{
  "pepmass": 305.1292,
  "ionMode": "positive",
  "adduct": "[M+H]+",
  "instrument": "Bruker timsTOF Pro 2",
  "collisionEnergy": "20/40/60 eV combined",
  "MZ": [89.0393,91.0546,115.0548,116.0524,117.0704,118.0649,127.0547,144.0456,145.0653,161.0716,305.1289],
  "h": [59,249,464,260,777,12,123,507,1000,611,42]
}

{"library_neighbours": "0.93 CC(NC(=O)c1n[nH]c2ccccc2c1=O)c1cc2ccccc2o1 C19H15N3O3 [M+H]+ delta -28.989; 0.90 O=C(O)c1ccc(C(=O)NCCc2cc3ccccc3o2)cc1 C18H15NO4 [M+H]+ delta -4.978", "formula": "C19H16N2O2", "smiles": "N#CCc1ccc(C(=O)NCCc2cc3ccccc3o2)cc1", "name": "N-[2-(1-benzofuran-2-yl)ethyl]-4-(cyanomethyl)benzamide"}
